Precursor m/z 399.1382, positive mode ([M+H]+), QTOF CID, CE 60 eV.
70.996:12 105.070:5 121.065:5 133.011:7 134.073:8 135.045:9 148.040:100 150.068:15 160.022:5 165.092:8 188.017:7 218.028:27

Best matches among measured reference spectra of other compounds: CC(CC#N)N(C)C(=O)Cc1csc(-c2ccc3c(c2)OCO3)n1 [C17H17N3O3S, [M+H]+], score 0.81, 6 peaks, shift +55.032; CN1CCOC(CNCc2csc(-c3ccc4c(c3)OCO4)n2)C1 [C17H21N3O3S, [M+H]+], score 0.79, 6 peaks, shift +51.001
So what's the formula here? C21H22N2O4S
Which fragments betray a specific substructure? 121.065 = methoxybenzyl
Structure, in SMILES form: COc1ccc(CCNCc2csc(-c3ccc4c(c3)OCO4)n2)cc1OC
